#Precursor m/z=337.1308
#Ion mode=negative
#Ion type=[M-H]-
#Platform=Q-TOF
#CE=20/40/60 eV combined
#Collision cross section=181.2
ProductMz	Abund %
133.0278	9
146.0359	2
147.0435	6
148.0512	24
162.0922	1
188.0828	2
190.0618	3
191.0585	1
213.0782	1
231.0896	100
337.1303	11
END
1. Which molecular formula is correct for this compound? C18H18N4O3
2. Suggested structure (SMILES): CC1COc2ccccc2CN1C(=O)c1cnc2c(cnn2C)c1O
